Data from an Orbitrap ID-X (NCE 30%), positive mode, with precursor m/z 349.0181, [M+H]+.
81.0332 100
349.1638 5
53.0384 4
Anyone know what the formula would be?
C15H13BrN2O3
What's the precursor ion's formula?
C15H14BrN2O3+
Fragmentation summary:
81.0332 C5H5O+, 53.0384 C4H5+
Give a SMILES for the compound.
O=C1CC(NCc2ccco2)C(=O)N1c1ccc(Br)cc1
